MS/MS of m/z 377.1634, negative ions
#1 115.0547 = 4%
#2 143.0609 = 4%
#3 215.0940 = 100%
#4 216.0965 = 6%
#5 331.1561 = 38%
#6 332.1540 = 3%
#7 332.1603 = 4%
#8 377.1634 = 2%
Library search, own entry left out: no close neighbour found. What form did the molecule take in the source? [M+HCOO]-. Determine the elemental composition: C20H20N4O. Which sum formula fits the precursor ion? C21H21N4O3-. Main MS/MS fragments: 331.1561 C20H19N4O-; 215.0940 C11H11N4O-; 143.0609 C9H7N2-. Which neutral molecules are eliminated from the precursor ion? CH2O2 (formic acid from the adduct) to 331.1561. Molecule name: 3-(2,3-dihydro-1H-inden-2-yl)-1-{[4-(1H-imidazol-1-yl)phenyl]methyl}urea. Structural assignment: n1(-c2ccc(CNC(=O)NC3Cc4ccccc4C3)cc2)ccnc1. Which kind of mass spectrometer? Bruker timsTOF Pro 2. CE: stepped 20/40/60 eV. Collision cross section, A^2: 213.8.
